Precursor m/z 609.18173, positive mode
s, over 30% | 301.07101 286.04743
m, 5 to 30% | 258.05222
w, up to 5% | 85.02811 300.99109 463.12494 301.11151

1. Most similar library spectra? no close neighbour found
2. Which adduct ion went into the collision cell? [M+H]+
3. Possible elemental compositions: C19H34F2N6O10S2 (-0.2 ppm), C28H32O15 (+0.5 ppm), C33H28F4N2O3S (-2.0 ppm), C29H31ClF6O5 (-3.2 ppm), C21H31F6N6O4PS (-4.1 ppm); 470 CHNOPSFCl formulas within 5 ppm
4. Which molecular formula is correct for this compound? C28H32O15
5. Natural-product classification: Shikimates and Phenylpropanoids > Flavonoids > Flavones
6. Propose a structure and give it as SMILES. O=c1cc(-c2ccc(O)c(OC)c2)oc2cc(OC3OC(CO)C(O)C(O)C3OC3OC(C)C(O)C(O)C3O)cc(O)c12
7. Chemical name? 7-O-[alpha-L-rhamnosyl-(1->2)-beta-D-glucosyl]chrysoeriol
8. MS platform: Orbitrap ID-X
9. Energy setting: merged NCE 20/30/60
